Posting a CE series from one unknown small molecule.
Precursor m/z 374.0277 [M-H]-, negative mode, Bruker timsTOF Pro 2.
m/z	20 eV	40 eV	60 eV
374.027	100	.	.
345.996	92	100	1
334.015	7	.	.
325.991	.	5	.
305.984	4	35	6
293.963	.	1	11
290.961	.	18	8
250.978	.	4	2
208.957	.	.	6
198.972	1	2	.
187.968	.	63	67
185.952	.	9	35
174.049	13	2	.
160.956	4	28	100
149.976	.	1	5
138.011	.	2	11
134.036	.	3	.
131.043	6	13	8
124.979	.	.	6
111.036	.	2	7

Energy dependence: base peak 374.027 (C15H12Cl2F2N3O2-) at low CE -> 160.956 (C6H3Cl2O-) at high CE.
Fragment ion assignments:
345.996 C13H8Cl2F2N3O2-; 305.984 C13H6Cl2N3O2-; 187.968 C7H4Cl2NO-; 185.952 C7H2Cl2NO-; 160.956 C6H3Cl2O-; 138.011 C5HFN3O-; 131.043 C5H5F2N2-
Formula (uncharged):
C15H13Cl2F2N3O2
Suggested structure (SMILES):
Cn1ncc(C(=O)NC2CCOc3c2ccc(Cl)c3Cl)c1C(F)F
